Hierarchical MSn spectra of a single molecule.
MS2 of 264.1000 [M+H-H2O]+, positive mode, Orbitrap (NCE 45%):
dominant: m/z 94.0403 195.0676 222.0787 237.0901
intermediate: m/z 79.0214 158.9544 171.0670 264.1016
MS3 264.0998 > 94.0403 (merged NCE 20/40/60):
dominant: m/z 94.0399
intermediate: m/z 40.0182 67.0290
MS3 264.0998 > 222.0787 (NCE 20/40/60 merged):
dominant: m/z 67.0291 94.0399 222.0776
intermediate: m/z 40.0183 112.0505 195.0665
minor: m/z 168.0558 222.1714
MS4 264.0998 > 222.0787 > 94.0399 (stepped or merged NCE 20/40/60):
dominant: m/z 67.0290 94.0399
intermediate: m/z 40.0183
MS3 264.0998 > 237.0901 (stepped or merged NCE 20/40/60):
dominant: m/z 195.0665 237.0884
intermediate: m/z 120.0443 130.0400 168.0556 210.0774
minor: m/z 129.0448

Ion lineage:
C13H10N7+ -(C9H6N4)-> C4H4N3+
C13H10N7+ -(CH2N2)-> C12H8N5+ -(C8H4N2)-> C4H4N3+
C13H10N7+ -(CHN)-> C12H9N6+
FORMULA	C13H11N7O
SMILES	c1cccc(NC(=O)c2nccnc2N)c1-c1ncn[nH]1
